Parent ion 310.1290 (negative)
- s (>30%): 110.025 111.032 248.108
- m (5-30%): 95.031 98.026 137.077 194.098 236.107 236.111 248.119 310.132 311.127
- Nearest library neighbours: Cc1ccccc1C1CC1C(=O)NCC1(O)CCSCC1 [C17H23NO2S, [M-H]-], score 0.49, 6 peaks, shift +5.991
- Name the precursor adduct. [M-H]-
- Neutral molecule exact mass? 311.1355
- Empirical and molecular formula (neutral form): C16H22FNO2S
- Calculate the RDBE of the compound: 6
- Structure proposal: N(CC1(O)CCSCC1)C(=O)C(C)(C)c1ccc(F)cc1
- MS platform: Bruker timsTOF Pro 2
- Collision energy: 40 eV
- Collision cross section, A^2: 173.6
